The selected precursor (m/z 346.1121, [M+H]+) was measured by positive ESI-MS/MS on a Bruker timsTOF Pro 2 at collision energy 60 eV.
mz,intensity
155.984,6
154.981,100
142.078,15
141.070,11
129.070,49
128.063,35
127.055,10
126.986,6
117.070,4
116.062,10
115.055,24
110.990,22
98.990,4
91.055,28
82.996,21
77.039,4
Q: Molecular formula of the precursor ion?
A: C18H20NO4S+
Q: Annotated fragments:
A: 154.981 C6H3O3S+, 142.078 C11H10+, 129.070 C10H9+, 128.063 C10H8+, 115.055 C9H7+, 110.990 C5H3OS+, 91.055 C7H7+, 82.996 C4H3S+
Q: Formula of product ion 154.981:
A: C6H3O3S+
Q: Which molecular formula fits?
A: C18H19NO4S
Q: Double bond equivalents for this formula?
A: 10
Q: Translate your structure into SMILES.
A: O=C(NCC1(CO)CCC1c1ccccc1)c1csc(C(=O)O)c1
